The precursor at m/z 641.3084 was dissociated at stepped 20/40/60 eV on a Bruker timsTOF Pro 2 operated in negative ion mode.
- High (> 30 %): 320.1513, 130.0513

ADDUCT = [2M-H]-
FORMULA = C17H23NO5
FRAGMENTS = 320.1513 C17H22NO5-; 130.0513 C5H8NO3-
GROUPS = carboxylic acid, amide, methoxy, benzene ring, morpholine
SMILES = COc1ccccc1CC(C)CC(=O)N1CCOC(C(=O)O)C1
